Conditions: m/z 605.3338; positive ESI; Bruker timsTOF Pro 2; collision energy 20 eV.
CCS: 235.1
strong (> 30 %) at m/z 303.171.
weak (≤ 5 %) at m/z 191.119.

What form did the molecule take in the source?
[2M+H]+
Top-ranked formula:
C17H22N2O3
Exercise: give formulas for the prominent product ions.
303.171 C17H23N2O3+; 191.119 C11H15N2O+
Predicted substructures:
amide, lactam, benzene ring
Predicted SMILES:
CC1(C(=O)Nc2cccc(CN3CCCC3=O)c2)CCCO1
